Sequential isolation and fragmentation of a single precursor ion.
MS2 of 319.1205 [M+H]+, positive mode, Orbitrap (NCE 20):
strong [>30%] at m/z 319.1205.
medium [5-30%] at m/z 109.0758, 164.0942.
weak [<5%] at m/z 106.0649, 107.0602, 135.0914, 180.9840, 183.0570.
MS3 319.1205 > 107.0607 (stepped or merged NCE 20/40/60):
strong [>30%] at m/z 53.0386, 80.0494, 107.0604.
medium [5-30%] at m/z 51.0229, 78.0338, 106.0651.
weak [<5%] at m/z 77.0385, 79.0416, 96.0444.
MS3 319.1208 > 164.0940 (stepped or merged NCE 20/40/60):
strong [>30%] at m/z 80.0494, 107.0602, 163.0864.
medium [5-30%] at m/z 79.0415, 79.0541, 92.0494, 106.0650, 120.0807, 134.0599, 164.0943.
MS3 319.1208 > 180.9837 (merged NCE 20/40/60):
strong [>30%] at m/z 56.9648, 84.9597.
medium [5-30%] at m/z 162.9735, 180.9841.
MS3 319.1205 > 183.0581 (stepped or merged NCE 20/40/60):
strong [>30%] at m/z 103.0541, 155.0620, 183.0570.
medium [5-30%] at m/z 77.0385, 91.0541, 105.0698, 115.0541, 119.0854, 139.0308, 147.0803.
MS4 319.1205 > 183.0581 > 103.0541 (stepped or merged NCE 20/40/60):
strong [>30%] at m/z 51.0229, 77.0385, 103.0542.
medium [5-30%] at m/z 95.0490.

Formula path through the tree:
C17H20ClN2O2+ -(C11H13ClO2)-> C6H7N2+
C17H20ClN2O2+ -(C8H8ClO)-> C9H12N2O+
C17H20ClN2O2+ -(C7H8N2O)-> C10H12ClO+ -(C2H5ClO)-> C8H7+
FORMULA: C17H19ClN2O2
SMILES: Cc1cc(OC(C)C(=O)NCc2cccnc2)cc(C)c1Cl
